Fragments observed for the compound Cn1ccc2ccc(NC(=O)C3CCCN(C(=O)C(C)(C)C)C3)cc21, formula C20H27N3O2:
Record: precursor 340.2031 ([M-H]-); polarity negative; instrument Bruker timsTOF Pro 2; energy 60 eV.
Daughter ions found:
126.093:999[C7H12NO-] 130.054:680[C8H6N2-] 99.082:580[C6H11O-] 101.061:122 145.077:111[C9H9N2-] 100.076:106[C5H10NO-] 181.075:37[C12H9N2-]
CCS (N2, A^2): 194.9
